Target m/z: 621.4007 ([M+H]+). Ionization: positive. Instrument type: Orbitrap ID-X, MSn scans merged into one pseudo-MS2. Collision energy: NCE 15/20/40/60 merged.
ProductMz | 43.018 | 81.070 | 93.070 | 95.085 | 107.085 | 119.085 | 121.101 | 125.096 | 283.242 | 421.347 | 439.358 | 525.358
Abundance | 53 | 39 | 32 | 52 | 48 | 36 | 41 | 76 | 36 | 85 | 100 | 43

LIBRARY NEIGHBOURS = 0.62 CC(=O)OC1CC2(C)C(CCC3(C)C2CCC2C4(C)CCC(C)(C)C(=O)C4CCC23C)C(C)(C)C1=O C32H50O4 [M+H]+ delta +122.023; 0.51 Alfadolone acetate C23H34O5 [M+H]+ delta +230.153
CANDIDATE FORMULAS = C35H56O9 (+1.6 ppm), C29H58ClN6O4P (-1.8 ppm), C29H58F2O11 (-2.1 ppm), C32H60O9S (-3.8 ppm); 130 CHNOPSFCl formulas within 5 ppm
FORMULA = C35H56O9
PRECURSOR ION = C35H57O9+
FRAGMENTS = 439.358 C30H47O2+; 421.347 C30H45O+; 125.096 C8H13O+; 95.085 C7H11+; 43.018 C2H3O+
NP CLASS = Terpenoids > Triterpenoids
GROUPS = carboxylic acid; ester; alcohol; steroid-type tetracycle
SMILES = C=C(C)C(O)CCC(C)(O)C1(O)CCC2(C)C1C(OC(C)=O)CC1C3(C)CCC(OC(=O)CC(=O)O)C(C)(C)C3CCC12C
REPORTED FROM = Betula pendula
